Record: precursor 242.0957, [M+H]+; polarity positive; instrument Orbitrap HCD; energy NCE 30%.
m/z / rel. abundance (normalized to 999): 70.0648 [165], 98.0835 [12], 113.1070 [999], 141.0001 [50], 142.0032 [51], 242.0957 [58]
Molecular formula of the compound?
C10H15N3O2S
Annotation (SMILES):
CN1CCN(Cc2nc(C(=O)O)cs2)CC1
